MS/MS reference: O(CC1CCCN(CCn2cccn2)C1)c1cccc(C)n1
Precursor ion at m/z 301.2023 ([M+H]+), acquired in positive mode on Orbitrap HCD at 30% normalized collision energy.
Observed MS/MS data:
70.0649; I=12 [C4H8N+] | 124.1119; I=45 [C8H14N+] | 138.1025; I=2 [C7H12N3+] | 192.1495; I=100 [C11H18N3+] | 233.1652; I=6 [C14H21N2O+] | 301.2027; I=3 [C17H25N4O+]
